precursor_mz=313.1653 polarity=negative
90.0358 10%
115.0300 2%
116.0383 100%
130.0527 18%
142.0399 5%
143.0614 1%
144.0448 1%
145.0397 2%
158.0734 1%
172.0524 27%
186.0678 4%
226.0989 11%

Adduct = [M-H]-
Candidate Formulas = C16H26O6 (-1.2 ppm), C17H22N4O2 (-5.4 ppm), C12H28ClFN4S (+5.9 ppm); 28 CHNOPSFCl formulas within 10 ppm
Formula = C17H22N4O2
Fragments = 226.0989 C13H12N3O-; 186.0678 C10H8N3O-; 172.0524 C9H6N3O-; 142.0399 C8H4N3-; 116.0383 C7H4N2-; 90.0358 C6H4N-
Smiles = CCCNC(=O)C1CCN(C(=O)c2cccc3[nH]ncc23)CC1
Instrument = Bruker timsTOF Pro 2
Collision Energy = 60 eV
Ccs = 176.7
